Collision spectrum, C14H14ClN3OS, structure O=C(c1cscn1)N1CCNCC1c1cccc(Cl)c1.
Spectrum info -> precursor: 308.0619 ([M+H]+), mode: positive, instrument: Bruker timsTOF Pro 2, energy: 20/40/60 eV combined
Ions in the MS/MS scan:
large [> 30 %] at m/z 155.028 [C6H7N2OS+], 111.986 [C4H2NOS+], 111.002 [C4H3N2S+].
medium [5–30 %] at m/z 308.062 [C14H15ClN3OS+], 83.991 [C3H2NS+].
small [≤ 5 %] at m/z 291.036 [C14H12ClN2OS+], 290.052 [C14H13ClN3S+].
